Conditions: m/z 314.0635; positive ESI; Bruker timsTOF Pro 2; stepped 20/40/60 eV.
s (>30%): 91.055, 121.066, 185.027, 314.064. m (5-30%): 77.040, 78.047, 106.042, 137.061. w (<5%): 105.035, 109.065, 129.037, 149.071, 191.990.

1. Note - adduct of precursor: [M+H]+
2. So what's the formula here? C12H15N3O3S2
3. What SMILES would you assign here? CCc1nnc(NS(=O)(=O)c2ccc(OC)cc2C)s1
